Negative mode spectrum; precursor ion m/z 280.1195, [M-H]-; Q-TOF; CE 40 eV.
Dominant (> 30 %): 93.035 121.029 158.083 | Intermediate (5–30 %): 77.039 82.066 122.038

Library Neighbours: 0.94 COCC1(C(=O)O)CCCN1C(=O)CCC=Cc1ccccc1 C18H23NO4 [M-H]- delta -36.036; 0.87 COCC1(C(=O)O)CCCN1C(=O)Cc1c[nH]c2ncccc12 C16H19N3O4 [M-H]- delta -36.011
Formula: C14H19NO5
Smiles: COCC1(C(=O)O)CCCN1C(=O)CCc1ccco1
